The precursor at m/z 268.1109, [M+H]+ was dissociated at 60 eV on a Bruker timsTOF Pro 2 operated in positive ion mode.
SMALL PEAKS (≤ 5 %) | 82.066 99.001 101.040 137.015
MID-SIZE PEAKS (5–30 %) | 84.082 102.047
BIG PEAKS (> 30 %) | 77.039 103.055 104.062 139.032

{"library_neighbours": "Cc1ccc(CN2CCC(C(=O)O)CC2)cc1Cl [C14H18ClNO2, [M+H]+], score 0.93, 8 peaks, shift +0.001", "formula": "C14H18ClNO2", "fragments": "139.032 C8H8Cl+; 104.062 C8H8+; 103.055 C8H7+; 84.082 C5H10N+; 77.039 C6H5+", "smiles": "Cc1cccc(Cl)c1CC(=O)N1CCCC(O)C1"}
